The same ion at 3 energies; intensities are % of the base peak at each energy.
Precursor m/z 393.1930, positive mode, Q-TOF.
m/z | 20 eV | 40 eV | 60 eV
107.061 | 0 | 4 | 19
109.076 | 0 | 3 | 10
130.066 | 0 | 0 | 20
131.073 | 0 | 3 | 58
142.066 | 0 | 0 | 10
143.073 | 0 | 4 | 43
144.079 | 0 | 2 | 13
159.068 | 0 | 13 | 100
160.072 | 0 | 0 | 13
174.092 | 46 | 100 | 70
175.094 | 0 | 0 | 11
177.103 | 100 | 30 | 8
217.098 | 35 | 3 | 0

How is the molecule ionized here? [M+H]+
Base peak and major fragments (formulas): 217.098 C12H13N2O2+, 177.103 C10H13N2O+, 174.092 C11H12NO+, 143.073 C10H9N+, 142.066 C10H8N+, 131.073 C9H9N+, 130.066 C9H8N+, 109.076 C6H9N2+
What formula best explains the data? C22H24N4O3
Predicted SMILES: COc1ccc2[nH]cc(CCNC(=O)Nc3ccc(NC(=O)C4CC4)cc3)c2c1
Identity: N-[4-({[2-(5-methoxy-1H-indol-3-yl)ethyl]carbamoyl}amino)phenyl]cyclopropanecarboxamide
